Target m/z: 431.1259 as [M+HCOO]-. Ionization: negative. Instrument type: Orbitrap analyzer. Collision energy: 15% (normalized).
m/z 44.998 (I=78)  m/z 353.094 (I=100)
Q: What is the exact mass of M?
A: 386.1278
Q: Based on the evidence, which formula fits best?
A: C20H19FN2O5
Q: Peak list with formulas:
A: 353.094 C19H14FN2O4-; 44.998 CHO2-
Q: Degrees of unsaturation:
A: 12
Q: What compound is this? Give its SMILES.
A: COC(=O)N1CCc2ccc(F)cc2C1C(=O)NCc1ccc2c(c1)OCO2
